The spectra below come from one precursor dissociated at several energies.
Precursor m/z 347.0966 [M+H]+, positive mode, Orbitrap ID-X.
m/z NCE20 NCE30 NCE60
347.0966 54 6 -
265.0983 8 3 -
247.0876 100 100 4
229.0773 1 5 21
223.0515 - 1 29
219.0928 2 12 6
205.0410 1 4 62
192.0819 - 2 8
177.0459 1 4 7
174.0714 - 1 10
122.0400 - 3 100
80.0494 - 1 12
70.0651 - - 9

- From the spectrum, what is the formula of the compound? C16H15FN4O2S
- Which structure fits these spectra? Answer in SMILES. CCCOc1cn(-c2ccc(F)cc2)nc1C(=O)Nc1nccs1
